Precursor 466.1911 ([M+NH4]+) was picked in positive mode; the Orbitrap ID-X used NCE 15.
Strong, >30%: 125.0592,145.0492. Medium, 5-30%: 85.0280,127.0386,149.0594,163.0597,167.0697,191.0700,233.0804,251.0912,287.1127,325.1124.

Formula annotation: C19H28O12. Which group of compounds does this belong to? Organooxygen compounds. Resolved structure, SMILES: Cc1cc(O)cc(OC2OC(COC3OC(CO)C(O)C(O)C3O)C(O)C(O)C2O)c1. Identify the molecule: Orcinol gentiobioside. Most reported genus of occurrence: Curculigo.
